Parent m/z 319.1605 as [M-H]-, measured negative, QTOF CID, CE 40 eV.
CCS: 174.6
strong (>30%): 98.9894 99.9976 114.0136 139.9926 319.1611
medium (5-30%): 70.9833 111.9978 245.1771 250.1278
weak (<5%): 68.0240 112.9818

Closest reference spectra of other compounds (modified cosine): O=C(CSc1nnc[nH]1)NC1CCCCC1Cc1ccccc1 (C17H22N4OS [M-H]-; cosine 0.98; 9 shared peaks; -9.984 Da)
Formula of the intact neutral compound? C16H24N4OS
Calculated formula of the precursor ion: C16H23N4OS-
Which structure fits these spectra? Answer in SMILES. CC(NC(=O)CSc1nnc[nH]1)C12CC3CC(CC(C3)C1)C2
